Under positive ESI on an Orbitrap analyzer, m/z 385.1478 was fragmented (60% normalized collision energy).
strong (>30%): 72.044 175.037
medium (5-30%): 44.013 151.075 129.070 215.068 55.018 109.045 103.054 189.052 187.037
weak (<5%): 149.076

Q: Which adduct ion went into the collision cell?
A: [M+H]+
Q: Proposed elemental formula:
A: C17H19F3N4O3
Q: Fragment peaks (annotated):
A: 175.037 C8H6F3O+; 72.044 C3H6NO+; 44.013 CH2NO+
Q: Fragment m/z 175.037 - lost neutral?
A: C9H14N4O2
Q: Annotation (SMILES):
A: O=C(CCn1ccnn1)NC1(c2cccc(OC(F)(F)F)c2)CCOCC1
